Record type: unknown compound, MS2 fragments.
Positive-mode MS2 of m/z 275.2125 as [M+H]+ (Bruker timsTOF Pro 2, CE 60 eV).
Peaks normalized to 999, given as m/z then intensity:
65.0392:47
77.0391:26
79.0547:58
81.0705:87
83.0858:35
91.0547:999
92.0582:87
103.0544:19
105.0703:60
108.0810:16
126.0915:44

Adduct [M+H]+ -> M = 275.2125 - 1.0073 = 274.2052 Da
Only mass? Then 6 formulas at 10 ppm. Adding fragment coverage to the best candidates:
C14H27FN2O2 -1.6 ppm, 20%
C17H26N2O +2.6 ppm, 94%
C10H23FN8 +8.2 ppm, 19%
C14H30N2OS -9.7 ppm, 11%
With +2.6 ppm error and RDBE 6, C17H26N2O fits the fragments better than the alternatives.
Peak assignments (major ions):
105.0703 C8H9+, loss of C9H18N2O
91.0547 C7H7+, loss of C10H20N2O
81.0705 C6H9+, loss of C11H18N2O
79.0547 C6H7+, loss of C11H20N2O
65.0392 C5H5+, loss of C12H22N2O
Substructure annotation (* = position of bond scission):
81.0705 *C1CCCC(*)C1
79.0547 *c1ccccc1
The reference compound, CC(C)(CNC1CCCC(C(N)=O)C1)c1ccccc1, has the formula C17H26N2O.
Similar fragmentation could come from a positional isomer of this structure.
